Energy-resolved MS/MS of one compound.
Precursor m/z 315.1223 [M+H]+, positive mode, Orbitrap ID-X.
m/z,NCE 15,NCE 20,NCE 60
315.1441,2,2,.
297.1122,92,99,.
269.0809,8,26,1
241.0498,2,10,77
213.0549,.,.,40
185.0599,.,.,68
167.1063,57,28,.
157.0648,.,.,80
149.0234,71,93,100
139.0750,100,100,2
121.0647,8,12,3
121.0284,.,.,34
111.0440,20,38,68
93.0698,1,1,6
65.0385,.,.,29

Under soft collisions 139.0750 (C8H11O2+) leads; under hard collisions 149.0234 (C8H5O3+) leads.
1. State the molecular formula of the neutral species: C18H18O5
2. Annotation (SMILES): CCOc1ccc(C(=O)c2ccccc2C(=O)O)cc1OCC
